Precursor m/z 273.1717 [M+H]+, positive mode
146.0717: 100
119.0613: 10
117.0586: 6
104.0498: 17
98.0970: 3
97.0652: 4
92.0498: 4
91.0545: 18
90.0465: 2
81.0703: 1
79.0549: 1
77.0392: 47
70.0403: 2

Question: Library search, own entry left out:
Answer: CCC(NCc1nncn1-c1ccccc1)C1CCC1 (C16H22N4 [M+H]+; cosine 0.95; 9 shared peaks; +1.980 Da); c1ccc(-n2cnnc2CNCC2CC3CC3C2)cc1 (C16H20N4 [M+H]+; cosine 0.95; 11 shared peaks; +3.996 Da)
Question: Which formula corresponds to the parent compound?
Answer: C15H20N4O
Question: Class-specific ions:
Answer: 77.0392 = phenyl
Question: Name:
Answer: 4,5-dimethyl-N-[(4-phenyl-4H-1,2,4-triazol-3-yl)methyl]oxolan-3-amine
Question: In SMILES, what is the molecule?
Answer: C1(NCc2nncn2-c2ccccc2)COC(C)C1C
Question: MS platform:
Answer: Bruker timsTOF Pro 2
Question: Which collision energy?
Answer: 60 eV
Question: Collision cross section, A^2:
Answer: 162.2
